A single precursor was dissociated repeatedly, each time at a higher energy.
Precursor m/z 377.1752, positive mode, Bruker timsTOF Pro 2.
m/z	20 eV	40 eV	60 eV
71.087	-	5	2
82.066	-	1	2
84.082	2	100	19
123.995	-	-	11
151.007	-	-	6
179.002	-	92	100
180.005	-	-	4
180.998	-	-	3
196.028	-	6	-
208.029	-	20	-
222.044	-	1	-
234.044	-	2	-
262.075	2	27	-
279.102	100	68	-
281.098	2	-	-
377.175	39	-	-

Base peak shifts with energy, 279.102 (C13H16ClN4O+) first, then 179.002 (C8H4ClN2O+) at the top of the ramp.
{"adduct": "[M+H]+", "fragments": "279.102 C13H16ClN4O+, 262.075 C13H13ClN3O+, 208.029 C9H7ClN3O+, 179.002 C8H4ClN2O+, 84.082 C5H10N+", "formula": "C19H25ClN4O2", "smiles": "c1(Cl)ccc2[nH]nc(C(=O)NC3CCN(C(=O)C(CC)CC)CC3)c2c1"}
